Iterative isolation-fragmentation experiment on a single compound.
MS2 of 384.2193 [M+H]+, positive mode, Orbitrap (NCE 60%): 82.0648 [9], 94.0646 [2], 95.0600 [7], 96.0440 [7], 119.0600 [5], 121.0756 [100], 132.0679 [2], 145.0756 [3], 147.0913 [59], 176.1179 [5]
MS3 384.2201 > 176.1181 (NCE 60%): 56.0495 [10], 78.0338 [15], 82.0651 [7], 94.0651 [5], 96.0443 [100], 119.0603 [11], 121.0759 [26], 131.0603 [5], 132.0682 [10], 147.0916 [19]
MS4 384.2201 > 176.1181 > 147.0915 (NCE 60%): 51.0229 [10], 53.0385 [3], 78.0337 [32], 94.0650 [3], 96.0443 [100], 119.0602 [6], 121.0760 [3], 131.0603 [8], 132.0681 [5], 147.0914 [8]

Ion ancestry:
C21H27FN5O+ -(C11H13FN2O)-> C10H14N3+ -(CH3N)-> C9H11N2+
Formula	C21H26FN5O
Smiles	C1CN(CC(=O)N2CCCN(C)c3cc(F)ccc32)CCN1c1ccccn1
